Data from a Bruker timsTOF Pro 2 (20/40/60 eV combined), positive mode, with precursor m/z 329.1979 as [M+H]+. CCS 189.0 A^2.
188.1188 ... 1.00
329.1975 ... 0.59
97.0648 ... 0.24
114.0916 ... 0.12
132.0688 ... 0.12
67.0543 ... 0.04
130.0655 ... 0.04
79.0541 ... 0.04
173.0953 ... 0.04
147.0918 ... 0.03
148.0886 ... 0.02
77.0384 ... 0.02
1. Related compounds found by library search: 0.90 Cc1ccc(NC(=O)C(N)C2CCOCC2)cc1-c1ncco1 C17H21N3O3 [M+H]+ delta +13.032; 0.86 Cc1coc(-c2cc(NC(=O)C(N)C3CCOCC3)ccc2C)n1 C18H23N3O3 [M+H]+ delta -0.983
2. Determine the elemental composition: C18H24N4O2
3. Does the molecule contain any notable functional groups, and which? amide, primary amine, benzene ring, pyrazole
4. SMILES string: Cc1cc(C)n(-c2cccc(NC(=O)C(N)C3CCOCC3)c2)n1
